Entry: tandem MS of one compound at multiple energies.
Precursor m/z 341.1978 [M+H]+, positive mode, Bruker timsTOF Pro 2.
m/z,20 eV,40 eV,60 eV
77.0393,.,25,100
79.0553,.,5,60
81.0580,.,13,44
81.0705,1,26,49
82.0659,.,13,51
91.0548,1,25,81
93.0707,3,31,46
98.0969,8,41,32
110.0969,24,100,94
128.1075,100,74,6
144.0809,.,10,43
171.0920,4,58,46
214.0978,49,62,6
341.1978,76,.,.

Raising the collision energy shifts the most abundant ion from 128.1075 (C7H14NO+) to 77.0393 (C6H5+).
Q: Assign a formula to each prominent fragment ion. 214.0978 C12H12N3O+; 171.0920 C11H11N2+; 128.1075 C7H14NO+; 110.0969 C7H12N+; 98.0969 C6H12N+; 93.0707 C7H9+; 91.0548 C7H7+; 82.0659 C5H8N+
Neutral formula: C19H24N4O2
Give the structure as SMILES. O=C(NCCc1ccc(-n2cccn2)cc1)NC1CCOC1C1CC1
Identity: 3-(2-cyclopropyloxolan-3-yl)-1-{2-[4-(1H-pyrazol-1-yl)phenyl]ethyl}urea
